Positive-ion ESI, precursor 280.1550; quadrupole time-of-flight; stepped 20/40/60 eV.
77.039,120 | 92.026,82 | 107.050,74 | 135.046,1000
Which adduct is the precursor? [M+H]+
Neutral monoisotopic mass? 279.1471
Possible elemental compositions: C12H22FNO5 (-1.7 ppm), C8H18F5N5 (-1.8 ppm), C15H21NO4 (+2.4 ppm), C13H23F2NOS (+3.2 ppm); 14 CHNOPSFCl formulas within 10 ppm
Neutral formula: C15H21NO4
What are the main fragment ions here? 135.046 C8H7O2+; 107.050 C7H7O+; 92.026 C6H4O+; 77.039 C6H5+
Putative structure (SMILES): COc1ccc(C(=O)N(CC(=O)O)CC(C)(C)C)cc1
